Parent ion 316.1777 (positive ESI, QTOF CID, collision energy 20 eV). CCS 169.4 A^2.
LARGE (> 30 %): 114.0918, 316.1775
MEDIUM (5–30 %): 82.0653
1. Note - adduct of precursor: [M+H]+
2. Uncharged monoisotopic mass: 315.1695
3. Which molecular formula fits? C16H21N5O2
4. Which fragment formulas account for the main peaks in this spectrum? 114.0918 C6H12NO+, 82.0653 C5H8N+
5. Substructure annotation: amide; methoxy; tertiary amine; pyridine; pyrrolidine; pyrazole
6. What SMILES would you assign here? c1cc(Cn2ccc(NC(=O)C3CC(OC)CN3C)n2)ccn1
